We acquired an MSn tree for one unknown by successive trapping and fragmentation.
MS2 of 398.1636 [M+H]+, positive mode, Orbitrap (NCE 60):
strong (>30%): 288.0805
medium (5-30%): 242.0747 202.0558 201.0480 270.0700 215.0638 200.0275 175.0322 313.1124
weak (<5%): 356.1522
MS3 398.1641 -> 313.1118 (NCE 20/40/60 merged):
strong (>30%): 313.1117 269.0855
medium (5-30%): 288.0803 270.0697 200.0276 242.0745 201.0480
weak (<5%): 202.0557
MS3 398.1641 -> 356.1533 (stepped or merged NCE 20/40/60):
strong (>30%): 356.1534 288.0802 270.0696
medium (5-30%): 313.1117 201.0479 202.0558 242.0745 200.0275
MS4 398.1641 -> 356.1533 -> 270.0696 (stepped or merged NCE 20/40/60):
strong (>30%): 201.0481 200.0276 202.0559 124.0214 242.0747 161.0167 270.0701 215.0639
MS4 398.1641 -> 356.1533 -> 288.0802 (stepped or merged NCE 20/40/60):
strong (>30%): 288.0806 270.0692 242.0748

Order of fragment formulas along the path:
C20H24N5O2S+ -(C4H7NO)-> C16H17N4OS+
C20H24N5O2S+ -(C2H2O)-> C18H22N5OS+ -(C4H10N2)-> C14H12N3OS+
{"formula": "C20H23N5O2S", "smiles": "CC(=O)N1CCN(C(=O)c2cc(C(C)C)n(-c3nc4ccccc4s3)n2)CC1"}
